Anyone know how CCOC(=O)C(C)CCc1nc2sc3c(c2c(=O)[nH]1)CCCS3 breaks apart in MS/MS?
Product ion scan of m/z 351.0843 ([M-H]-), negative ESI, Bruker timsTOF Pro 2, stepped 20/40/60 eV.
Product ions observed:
质荷比 | 相对强度 | 归属
140.9716 | 59 | 
160.0230 | 23 | 
167.9585 | 66 | 
168.9664 | 830 | 
203.0286 | 83 | C10H7N2OS-
208.9853 | 999 | C8H5N2OS2-
220.9849 | 49 | C9H5N2OS2-
237.0168 | 320 | C10H9N2OS2-
249.0168 | 28 | C11H9N2OS2-
277.0119 | 188 | C12H9N2O2S2-
305.0435 | 271 | C14H13N2O2S2-
323.0534 | 319 | C14H15N2O3S2-
351.0847 | 913 | C16H19N2O3S2-
Ion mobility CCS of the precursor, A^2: 186.2
